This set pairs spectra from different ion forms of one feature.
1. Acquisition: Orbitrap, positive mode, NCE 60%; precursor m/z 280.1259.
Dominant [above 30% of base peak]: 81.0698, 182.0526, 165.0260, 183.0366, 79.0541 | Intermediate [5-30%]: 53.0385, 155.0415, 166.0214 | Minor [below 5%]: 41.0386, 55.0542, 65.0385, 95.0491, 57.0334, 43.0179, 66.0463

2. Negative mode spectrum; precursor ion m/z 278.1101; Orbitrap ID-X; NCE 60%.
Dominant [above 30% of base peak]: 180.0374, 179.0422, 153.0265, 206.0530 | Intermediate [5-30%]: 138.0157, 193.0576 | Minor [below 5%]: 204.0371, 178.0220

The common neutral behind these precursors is 279.1186 from 280.1259 as [M+H]+; 279.1174 from 278.1101 as [M-H]-.
Determine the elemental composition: C14H15F2N3O. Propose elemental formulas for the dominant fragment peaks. from the [M-H]- precursor, 206.0530 C10H6F2N3-, 204.0371 C10H4F2N3-, 193.0576 C10H7F2N2-, 180.0374 C8H4F2N3-, 179.0422 C9H5F2N2-. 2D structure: OC1CCC(Nc2cnc3cc(F)c(F)cc3n2)CC1.
